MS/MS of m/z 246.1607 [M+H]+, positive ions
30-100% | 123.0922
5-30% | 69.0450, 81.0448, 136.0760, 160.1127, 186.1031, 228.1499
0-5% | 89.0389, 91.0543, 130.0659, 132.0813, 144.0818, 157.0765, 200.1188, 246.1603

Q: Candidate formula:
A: C14H19N3O
Q: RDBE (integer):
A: 7
Q: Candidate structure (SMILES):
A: CC(CCn1cccn1)Nc1cccc(CO)c1
Q: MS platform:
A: Bruker timsTOF Pro 2
Q: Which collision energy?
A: stepped 20/40/60 eV
Q: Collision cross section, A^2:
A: 156.1
